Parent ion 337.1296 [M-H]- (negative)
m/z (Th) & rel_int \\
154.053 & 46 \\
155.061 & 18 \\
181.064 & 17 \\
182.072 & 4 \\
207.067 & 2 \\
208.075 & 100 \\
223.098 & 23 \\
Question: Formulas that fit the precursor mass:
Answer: C17H22O7 (+1.0 ppm), C11H15FN10O2 (+1.6 ppm), C18H26O2S2 (-1.6 ppm), C18H18N4O3 (-3.0 ppm), C10H20ClFN8O2 (-3.8 ppm); 30 CHNOPSFCl formulas within 5 ppm
Question: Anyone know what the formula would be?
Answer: C18H18N4O3
Question: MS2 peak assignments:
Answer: 223.098 C13H11N4-
Question: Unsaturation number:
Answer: 12
Question: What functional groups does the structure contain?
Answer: amide; alcohol; benzene ring; pyridine; pyrazole
Question: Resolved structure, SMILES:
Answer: Cc1nn(-c2ccccc2)c2ncc(NC(=O)C3(O)CCOC3)cc12
Question: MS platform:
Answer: Orbitrap ID-X
Question: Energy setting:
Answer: 60% (normalized)
